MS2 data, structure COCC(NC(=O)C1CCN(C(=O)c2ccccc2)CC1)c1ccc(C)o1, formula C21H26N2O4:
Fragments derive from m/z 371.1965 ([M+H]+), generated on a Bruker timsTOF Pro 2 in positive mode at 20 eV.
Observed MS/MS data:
strong (>30%): 139.0760 233.1290
medium (5-30%): 109.0656 216.1026 289.1557
weak (<5%): 97.0657 105.0343 188.1078
CCS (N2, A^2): 190.5
